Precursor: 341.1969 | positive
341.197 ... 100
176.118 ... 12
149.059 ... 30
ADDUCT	[M+H]+
NEUTRAL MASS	340.1899
FORMULA	C19H24N4O2
PRECURSOR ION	C19H25N4O2+
FRAGMENTS	176.118 C10H14N3+; 149.059 C9H9O2+
RDBE	10
SMILES	CCOc1ccc(C(=O)NC2CCCN(c3ccc(C)nn3)C2)cc1
INSTRUMENT	Orbitrap ID-X
COLLISION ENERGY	NCE 20%
